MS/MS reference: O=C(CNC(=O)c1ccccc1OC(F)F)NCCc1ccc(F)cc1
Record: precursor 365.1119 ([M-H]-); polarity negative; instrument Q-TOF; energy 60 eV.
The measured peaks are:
mz,intensity,formula
73.0399,5,C2H5N2O-
74.0247,12,
83.0246,5,C3H3N2O-
92.0263,4,C6H4O-
93.0348,100,C6H5O-
99.0184,4,
102.0349,15,C7H4N-
109.0462,23,C7H6F-
118.0303,32,C7H4NO-
121.0293,9,C7H5O2-
136.0399,24,C7H6NO2-
148.0402,5,C8H6NO2-
150.0563,9,C8H8NO2-
195.0929,3,
